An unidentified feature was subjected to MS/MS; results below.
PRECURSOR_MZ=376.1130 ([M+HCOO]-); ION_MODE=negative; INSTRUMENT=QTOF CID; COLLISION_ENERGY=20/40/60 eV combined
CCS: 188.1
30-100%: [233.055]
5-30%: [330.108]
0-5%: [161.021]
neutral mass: 331.1144
precursor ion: C15H17F3N3O5-
fragments: 330.108 C14H15F3N3O3-; 233.055 C9H8F3N2O2-
neutral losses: CH2O2 (formic acid from the adduct) to 330.108
formula: C14H16F3N3O3
rdbe: 7
groups: lactam, urea, benzene ring, aryl fluoride
smiles: CN1CC(NC(=O)NCc2ccc(OC(F)F)c(F)c2)CC1=O
